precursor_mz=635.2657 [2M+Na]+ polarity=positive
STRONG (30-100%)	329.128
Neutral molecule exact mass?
306.1380
Deduce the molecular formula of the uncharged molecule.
C16H19FN2O3
Identify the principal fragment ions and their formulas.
329.128 C16H19FN2NaO3+
Which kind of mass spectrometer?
Bruker timsTOF Pro 2
Collision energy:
stepped 20/40/60 eV
Collision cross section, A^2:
243.4
